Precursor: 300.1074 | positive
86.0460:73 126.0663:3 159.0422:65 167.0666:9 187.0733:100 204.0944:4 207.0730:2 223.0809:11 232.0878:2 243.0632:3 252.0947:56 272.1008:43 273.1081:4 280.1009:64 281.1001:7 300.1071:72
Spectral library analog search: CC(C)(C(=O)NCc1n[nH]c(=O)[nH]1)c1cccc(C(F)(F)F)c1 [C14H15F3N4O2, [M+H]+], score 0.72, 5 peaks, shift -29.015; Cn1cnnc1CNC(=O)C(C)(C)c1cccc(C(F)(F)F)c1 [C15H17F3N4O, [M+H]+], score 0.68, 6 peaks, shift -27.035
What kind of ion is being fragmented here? [M+H]+
Formula: C12H12F3N5O
Main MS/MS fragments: 280.1009 C12H12F2N5O+; 187.0733 C10H10F3+; 167.0666 C10H9F2+; 159.0422 C8H6F3+; 86.0460 CH4N5+
What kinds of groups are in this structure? amide, benzene ring, trifluoromethyl
State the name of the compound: N-(1H-1,2,3,4-tetrazol-5-yl)-2-[3-(trifluoromethyl)phenyl]butanamide
Which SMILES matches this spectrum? CCC(C(=O)Nc1nnn[nH]1)c1cccc(C(F)(F)F)c1
Which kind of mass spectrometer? Bruker timsTOF Pro 2
Collision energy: 20 eV
Collision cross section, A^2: 168.1
